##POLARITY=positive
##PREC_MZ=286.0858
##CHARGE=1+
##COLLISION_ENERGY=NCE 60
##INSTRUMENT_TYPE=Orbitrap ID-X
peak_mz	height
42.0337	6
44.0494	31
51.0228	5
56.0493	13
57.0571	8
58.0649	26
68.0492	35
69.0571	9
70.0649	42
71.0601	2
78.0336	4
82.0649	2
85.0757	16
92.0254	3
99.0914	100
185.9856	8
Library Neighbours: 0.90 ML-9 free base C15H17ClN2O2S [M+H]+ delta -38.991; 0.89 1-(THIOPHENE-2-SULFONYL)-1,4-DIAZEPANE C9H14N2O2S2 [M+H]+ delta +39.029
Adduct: [M+H]+
Candidate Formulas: C9H9F2N7O2 (-0.2 ppm), C11H15N3O4S (+0.7 ppm), C11H13ClFN5O (-2.6 ppm), C14H11F4NO (+3.0 ppm), C12H11N7S (-4.0 ppm); 17 CHNOPSFCl formulas within 5 ppm
Formula: C11H15N3O4S
Rdbe: 6
Smiles: O=[N+]([O-])c1ccccc1S(=O)(=O)N1CCCNCC1
